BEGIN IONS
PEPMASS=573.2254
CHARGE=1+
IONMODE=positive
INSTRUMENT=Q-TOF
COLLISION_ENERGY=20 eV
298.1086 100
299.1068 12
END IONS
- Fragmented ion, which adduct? [2M+Na]+
- Formula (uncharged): C13H14FN5O
- Give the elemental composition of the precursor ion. C26H28F2N10NaO2+
